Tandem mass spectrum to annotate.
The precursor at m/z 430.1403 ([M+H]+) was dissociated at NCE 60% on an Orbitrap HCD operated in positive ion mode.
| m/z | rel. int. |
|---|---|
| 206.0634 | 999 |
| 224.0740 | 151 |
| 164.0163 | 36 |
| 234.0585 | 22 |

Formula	C19H22F3N3O3S
Smiles	CCOC(=O)c1c(NC(=O)Cn2nc(C(F)(F)F)cc2C)sc2c1CCC(C)C2
